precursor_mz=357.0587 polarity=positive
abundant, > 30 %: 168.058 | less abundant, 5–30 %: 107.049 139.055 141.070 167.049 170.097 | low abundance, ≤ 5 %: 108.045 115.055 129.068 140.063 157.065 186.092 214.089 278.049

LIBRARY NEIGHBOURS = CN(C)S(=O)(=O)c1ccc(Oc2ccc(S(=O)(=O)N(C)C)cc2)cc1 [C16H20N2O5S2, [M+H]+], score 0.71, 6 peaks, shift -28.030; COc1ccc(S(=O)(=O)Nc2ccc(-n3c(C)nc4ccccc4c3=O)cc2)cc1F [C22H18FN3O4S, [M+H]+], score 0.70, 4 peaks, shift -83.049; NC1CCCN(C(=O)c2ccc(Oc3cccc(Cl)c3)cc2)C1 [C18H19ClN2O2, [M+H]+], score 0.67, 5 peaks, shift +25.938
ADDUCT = [M+H]+
CANDIDATE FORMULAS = C14H16N2O5S2 (+3.8 ppm), C11H13Cl2F3N6 (-4.7 ppm), C17H10F2N4OS (-8.2 ppm), C18H8N6OS (+9.5 ppm); 151 CHNOPSFCl formulas within 10 ppm
FORMULA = C14H16N2O5S2
GROUPS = sulfonamide; benzene ring
NAME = N-methyl-4-[4-(methylsulfamoyl)phenoxy]benzene-1-sulfonamide
SMILES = O=S(=O)(NC)c1ccc(Oc2ccc(S(=O)(=O)NC)cc2)cc1
INSTRUMENT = Bruker timsTOF Pro 2
COLLISION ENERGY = 40 eV
CCS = 193.3
